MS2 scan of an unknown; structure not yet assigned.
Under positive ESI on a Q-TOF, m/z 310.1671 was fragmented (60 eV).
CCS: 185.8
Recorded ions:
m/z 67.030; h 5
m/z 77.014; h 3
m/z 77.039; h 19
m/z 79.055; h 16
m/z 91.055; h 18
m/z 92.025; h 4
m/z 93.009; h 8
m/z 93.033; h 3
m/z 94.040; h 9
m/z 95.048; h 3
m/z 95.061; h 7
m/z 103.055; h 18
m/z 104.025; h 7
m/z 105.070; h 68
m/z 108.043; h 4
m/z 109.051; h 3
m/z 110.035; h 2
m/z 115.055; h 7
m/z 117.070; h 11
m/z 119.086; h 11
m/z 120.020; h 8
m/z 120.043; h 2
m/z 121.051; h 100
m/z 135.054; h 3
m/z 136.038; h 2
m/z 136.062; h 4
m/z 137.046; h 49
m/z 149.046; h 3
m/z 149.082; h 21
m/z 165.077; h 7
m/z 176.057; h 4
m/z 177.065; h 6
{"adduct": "[M+H]+", "precursor_ion": "C17H20N5O+", "diagnostic_ions": "91.055 = benzyl/tropylium; 77.039 = phenyl", "formula": "C17H19N5O", "rdbe": "11", "groups": "aniline nitrogen; benzene ring", "name": "N-ethyl-5-{5-[2-(2-methylphenyl)ethyl]-1,2,4-oxadiazol-3-yl}pyrazin-2-amine", "smiles": "CCNc1cnc(-c2noc(CCc3ccccc3C)n2)cn1"}
